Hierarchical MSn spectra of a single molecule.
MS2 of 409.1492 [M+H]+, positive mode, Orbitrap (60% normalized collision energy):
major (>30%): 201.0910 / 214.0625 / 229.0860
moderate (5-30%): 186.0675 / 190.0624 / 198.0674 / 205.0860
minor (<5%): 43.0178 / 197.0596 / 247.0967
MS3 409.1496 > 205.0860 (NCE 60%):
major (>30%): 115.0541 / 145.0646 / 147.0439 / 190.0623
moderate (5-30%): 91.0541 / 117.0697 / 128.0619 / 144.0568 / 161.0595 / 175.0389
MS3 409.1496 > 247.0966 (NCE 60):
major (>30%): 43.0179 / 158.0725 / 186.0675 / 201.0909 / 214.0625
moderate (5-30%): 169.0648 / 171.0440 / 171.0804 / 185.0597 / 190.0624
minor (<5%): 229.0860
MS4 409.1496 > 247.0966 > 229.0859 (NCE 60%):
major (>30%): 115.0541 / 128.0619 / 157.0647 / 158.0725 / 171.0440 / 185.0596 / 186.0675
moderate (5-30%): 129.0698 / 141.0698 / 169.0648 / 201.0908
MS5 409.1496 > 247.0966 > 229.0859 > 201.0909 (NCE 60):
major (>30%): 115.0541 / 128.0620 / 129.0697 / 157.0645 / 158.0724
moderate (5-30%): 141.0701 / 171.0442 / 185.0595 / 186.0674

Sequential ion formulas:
C20H25O9+ -(C8H12O6)-> C12H13O3+
C20H25O9+ -(C6H10O5)-> C14H15O4+ -(H2O)-> C14H13O3+ -(CO)-> C13H13O2+
formula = C20H24O9
class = Organic oxygen compounds / Organooxygen compounds
np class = Polyketides / Naphthalenes / Naphthalenes and derivatives
name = Tinnevellin glucoside
smiles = COc1cc(OC2OC(CO)C(O)C(O)C2O)cc2cc(C)c(C(C)=O)c(O)c12
